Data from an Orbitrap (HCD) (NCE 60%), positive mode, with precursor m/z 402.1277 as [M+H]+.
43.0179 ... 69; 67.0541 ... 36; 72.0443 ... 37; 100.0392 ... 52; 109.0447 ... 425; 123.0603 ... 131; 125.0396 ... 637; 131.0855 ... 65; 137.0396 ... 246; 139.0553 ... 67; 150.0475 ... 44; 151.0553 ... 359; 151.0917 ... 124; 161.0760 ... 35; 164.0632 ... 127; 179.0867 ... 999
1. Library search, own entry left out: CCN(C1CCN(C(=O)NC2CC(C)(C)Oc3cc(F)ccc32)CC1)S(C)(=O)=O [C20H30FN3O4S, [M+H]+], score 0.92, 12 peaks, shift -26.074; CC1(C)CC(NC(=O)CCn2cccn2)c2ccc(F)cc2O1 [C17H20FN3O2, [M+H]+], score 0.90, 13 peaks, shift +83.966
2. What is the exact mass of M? 401.1209
3. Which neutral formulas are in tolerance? C15H21ClFN7OS (+0.8 ppm), C13H28N3O5PS2 (-0.9 ppm), C20H20FN3O3S (-1.3 ppm), C11H23N5O9S (-3.1 ppm), C18H19F4N3OS (+4.8 ppm); 77 CHNOPSFCl formulas within 5 ppm
4. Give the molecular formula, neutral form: C20H20FN3O3S
5. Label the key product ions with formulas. 179.0867 C11H12FO+, 151.0553 C9H8FO+, 137.0396 C8H6FO+, 125.0396 C7H6FO+, 109.0447 C7H6F+
6. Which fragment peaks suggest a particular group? 109.0447 = fluorobenzyl
7. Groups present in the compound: amide, benzene ring, thiophene, aryl fluoride
8. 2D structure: CC1(C)CC(NC(=O)CCc2nc(-c3cccs3)no2)c2ccc(F)cc2O1
